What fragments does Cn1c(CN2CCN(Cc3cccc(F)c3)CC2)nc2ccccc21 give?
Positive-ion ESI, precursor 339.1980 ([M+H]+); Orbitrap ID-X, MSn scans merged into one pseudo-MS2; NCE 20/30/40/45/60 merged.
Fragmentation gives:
42.034	5	C2H4N+
51.023	2	C4H3+
57.013	2
65.038	3	C5H5+
70.065	40	C4H8N+
77.038	2	C6H5+
83.029	5
95.049	3
98.084	13	C5H10N2+
103.042	3
109.045	37	C7H6F+
135.060	2	C9H8F+
145.076	47	C9H9N2+
164.087	22	C10H11FN+
207.129	67	C12H16FN2+
339.197	100	C20H24FN4+
